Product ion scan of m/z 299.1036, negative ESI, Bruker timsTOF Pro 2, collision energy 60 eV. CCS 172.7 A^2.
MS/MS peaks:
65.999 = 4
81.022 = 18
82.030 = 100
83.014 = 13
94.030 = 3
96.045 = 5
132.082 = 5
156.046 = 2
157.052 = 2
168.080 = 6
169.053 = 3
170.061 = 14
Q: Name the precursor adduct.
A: [M-H]-
Q: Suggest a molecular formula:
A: C16H16N2O4
Q: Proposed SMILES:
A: Cc1cc(CC(=O)Nc2ccc(C3CC3C(=O)O)cc2)no1
